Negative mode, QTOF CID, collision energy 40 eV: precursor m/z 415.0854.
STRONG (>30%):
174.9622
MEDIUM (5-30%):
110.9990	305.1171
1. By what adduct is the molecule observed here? [M+HCOO]-
2. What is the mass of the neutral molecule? 370.0866
3. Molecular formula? C15H19ClN4O3S
4. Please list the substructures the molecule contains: amide; sulfonamide; benzene ring; imidazole; aryl chloride
5. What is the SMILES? CN(CC(=O)NCCCn1ccnc1)S(=O)(=O)c1ccc(Cl)cc1
